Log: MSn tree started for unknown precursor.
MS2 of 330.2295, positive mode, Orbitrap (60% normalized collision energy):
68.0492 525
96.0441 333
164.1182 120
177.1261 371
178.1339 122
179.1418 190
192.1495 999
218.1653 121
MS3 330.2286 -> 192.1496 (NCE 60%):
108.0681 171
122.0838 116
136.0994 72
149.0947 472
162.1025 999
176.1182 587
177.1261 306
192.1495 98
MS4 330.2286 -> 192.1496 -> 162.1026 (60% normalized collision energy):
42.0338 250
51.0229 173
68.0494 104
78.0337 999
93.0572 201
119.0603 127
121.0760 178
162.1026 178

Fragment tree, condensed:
C18H28N5O+ -(C7H10N2O)-> C11H18N3+ -(C2H6)-> C9H12N3+
Q: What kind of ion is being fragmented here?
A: [M+H]+
Q: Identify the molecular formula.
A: C18H27N5O
Q: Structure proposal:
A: Cc1nc(N2CCN(Cc3coc(C)n3)CC2)cc(C(C)(C)C)n1
Q: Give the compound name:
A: 4-tert-butyl-2-methyl-6-{4-[(2-methyl-1,3-oxazol-4-yl)methyl]piperazin-1-yl}pyrimidine
